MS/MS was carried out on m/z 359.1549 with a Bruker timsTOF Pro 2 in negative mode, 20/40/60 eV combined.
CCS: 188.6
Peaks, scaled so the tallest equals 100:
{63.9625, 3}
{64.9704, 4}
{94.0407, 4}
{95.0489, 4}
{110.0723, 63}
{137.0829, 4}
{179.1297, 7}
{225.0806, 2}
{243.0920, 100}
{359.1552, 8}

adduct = [M-H]-
fragments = 243.0920 C9H15N4O2S-, 179.1297 C9H15N4-, 137.0829 C6H9N4-, 110.0723 C5H8N3-, 94.0407 C4H4N3-, 64.9704 HO2S-
formula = C18H24N4O2S
smiles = CC(C)c1nc2n(n1)CCCC2NS(=O)(=O)C1Cc2ccccc2C1
